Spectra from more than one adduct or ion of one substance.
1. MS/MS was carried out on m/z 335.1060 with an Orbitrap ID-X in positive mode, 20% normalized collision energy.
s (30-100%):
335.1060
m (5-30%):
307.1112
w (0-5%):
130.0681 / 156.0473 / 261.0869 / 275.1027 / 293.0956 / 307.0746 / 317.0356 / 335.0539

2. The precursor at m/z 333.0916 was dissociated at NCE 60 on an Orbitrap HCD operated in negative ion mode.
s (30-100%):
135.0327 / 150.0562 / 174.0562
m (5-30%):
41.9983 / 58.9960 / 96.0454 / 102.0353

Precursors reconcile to 334.0987 from 335.1060 as [M+H]+, 334.0989 from 333.0916 as [M-H]-.
Give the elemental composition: C16H18N2O4S. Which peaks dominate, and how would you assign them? from the [M+H]+ precursor, 307.1112 C15H19N2O3S+, 307.0746 C14H15N2O4S+, 130.0681 C6H12NS+. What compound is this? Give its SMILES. COC(=O)c1ccc(N2C(=O)CC(N3CCSCC3)C2=O)cc1.
